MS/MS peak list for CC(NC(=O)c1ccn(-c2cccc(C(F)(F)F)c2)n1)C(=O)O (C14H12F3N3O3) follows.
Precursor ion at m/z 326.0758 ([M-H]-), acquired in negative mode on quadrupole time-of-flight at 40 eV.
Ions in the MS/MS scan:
major: 160.038,184.039,211.049 | minor: 126.035,186.055
Ion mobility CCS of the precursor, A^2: 182.8
